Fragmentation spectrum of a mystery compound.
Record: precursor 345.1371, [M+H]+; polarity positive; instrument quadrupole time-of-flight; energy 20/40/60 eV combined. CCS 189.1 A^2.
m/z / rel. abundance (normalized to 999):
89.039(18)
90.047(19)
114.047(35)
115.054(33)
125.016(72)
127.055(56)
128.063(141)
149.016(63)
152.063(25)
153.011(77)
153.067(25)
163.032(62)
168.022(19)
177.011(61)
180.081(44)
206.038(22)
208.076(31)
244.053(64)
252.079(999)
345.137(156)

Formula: C19H21ClN2O2
Smiles: C#CCN(CC#C)C(=O)c1cc(CNC(=O)C(C)(C)C)ccc1Cl
